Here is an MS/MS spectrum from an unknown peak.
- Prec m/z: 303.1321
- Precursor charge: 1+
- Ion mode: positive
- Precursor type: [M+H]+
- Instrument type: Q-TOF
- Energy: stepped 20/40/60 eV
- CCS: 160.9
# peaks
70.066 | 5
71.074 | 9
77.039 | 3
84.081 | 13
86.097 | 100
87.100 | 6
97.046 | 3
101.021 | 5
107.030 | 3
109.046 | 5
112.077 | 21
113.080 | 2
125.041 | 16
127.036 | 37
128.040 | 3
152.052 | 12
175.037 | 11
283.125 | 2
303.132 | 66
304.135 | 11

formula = C14H17F3N2O2
smiles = C=C(C)CN(C)C(=O)NCc1c(F)cccc1OC(F)F
name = 1-{[2-(difluoromethoxy)-6-fluorophenyl]methyl}-3-methyl-3-(2-methylprop-2-en-1-yl)urea
